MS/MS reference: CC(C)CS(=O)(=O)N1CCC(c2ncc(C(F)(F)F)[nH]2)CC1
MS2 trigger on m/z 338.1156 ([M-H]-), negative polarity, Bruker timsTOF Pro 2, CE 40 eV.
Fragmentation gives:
ProductMz	136.0435	161.0330	189.0644	198.0846	216.0761	218.0916
Abundance	3	4	7	3	5	100
annotation	C4H10NO2S-	C6H4F3N2-	C8H8F3N2-	C9H10F2N3-	C9H9F3N3-	C9H11F3N3-
Collision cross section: 171.5
